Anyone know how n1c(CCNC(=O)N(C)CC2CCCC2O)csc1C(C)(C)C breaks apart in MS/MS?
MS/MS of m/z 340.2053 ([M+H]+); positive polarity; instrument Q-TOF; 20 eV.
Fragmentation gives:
340.2061 27
213.0881 5
211.0910 100
130.1239 38
